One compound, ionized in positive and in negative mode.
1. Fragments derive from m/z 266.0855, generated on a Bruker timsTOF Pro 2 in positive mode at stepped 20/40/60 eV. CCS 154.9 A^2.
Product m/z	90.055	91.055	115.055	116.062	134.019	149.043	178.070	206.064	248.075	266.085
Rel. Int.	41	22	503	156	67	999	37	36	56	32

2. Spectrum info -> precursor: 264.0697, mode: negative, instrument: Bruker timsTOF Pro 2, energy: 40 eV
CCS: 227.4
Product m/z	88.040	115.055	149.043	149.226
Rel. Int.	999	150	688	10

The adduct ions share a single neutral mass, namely 265.0782 from 266.0855 as [M+H]+; 265.0770 from 264.0697 as [M-H]-.
1. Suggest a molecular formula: C13H15NO3S
2. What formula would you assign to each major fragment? from the [M+H]+ precursor, 248.075 C13H14NO2S+, 149.043 C9H9S+, 134.019 C8H6S+, 116.062 C9H8+, 115.055 C9H7+
3. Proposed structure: O=C(O)CCNC(=O)C1SCCc2ccccc21
